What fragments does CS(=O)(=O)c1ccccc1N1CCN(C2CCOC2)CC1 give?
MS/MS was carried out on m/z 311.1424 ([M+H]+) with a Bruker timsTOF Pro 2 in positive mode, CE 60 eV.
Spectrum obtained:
Peak m/z, RA, ion
77.0389, 0.12, C6H5+
91.0545, 0.14, C7H7+
92.0501, 0.49, C6H6N+
104.0501, 0.92, C7H6N+
108.0454, 0.21, C6H6NO+
109.0116, 0.21, C6H5S+
118.0659, 1.00, C8H8N+
120.0452, 0.11, 
130.0661, 0.10, C9H8N+
136.0230, 0.11, C7H6NS+
198.0587, 0.27, C9H12NO2S+
238.0773, 0.13, C11H14N2O2S+
CCS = 162.7
